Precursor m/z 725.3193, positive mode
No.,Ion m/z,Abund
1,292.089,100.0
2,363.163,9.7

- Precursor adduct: [2M+H]+
- Assigned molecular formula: C18H20F2N4O2
- Fragment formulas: 363.163 C18H21F2N4O2+, 292.089 C14H12F2N3O2+
- Which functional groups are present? amide, benzene ring, pyrazole
- Proposed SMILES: Cc1ccc(C(=O)NCC2CC2)cc1NC(=O)c1ccnn1CC(F)F
- Instrument: Bruker timsTOF Pro 2
- Energy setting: 60 eV
- CCS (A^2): 259.6
